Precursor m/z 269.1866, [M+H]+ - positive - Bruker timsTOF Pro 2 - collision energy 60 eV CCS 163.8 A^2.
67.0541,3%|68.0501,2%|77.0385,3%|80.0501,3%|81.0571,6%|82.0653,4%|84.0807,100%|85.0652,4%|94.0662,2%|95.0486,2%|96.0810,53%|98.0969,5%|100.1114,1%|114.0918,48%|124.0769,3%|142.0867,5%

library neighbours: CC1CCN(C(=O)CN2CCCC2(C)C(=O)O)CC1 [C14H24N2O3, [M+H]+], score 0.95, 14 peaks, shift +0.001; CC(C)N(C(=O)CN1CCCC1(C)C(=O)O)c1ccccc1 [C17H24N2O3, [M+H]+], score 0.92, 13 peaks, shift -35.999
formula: C14H24N2O3
fragments: 114.0918 C6H12NO+; 98.0969 C6H12N+; 96.0810 C6H10N+; 84.0807 C5H10N+; 81.0571 C5H7N+
smiles: CC1(C(=O)O)CCCN1CC(=O)N1CCCCCC1
